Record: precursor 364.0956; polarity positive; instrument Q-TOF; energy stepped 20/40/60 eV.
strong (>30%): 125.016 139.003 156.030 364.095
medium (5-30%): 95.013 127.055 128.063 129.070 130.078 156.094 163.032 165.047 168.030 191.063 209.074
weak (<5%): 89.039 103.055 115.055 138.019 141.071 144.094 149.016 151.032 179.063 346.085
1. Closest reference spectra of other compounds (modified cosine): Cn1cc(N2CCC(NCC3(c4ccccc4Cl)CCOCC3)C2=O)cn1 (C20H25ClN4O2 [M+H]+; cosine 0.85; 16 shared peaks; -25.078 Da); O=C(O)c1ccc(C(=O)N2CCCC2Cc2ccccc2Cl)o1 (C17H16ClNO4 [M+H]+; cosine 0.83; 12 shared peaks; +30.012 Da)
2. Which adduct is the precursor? [M+H]+
3. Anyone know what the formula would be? C18H18ClNO5
4. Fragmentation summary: 191.063 C12H12Cl+; 168.030 C7H6NO4+; 163.032 C10H8Cl+; 156.030 C6H6NO4+; 139.003 C6H3O4+; 128.063 C10H8+; 125.016 C7H6Cl+; 95.013 C5H3O2+
5. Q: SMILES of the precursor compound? O=C(O)c1ccc(C(=O)NCC2(c3ccccc3Cl)CCOCC2)o1
